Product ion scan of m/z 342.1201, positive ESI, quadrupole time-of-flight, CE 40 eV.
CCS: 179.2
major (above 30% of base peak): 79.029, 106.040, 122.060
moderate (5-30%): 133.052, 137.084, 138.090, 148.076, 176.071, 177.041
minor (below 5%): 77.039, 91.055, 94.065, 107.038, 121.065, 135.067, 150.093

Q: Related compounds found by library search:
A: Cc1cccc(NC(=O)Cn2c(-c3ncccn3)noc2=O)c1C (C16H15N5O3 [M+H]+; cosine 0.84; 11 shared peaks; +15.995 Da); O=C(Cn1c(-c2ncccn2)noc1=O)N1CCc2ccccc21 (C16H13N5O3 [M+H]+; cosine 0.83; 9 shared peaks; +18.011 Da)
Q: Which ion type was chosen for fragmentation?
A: [M+H]+
Q: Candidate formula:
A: C16H15N5O4
Q: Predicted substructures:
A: amide; methoxy; benzene ring
Q: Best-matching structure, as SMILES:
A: COc1ccc(C)cc1NC(=O)Cn1c(-c2cnccn2)noc1=O
